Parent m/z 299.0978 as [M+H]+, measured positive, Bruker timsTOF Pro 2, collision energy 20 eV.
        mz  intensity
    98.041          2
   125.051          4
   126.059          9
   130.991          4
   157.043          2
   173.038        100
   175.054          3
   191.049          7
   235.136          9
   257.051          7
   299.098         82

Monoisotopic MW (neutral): 298.0900. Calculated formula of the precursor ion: C12H16FN4O2S+. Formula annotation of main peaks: 257.051 C9H10FN4O2S+; 173.038 C6H9N2O2S+; 125.051 C6H6FN2+. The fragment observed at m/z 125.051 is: C6H6FN2+. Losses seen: C3H6 (propene) to 257.051. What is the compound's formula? C12H15FN4O2S. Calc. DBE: 7. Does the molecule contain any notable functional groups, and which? aniline nitrogen; sulfonamide; pyridine; imidazole; aryl fluoride. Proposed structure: CC(C)n1cnc(S(=O)(=O)N(C)c2ncccc2F)c1.
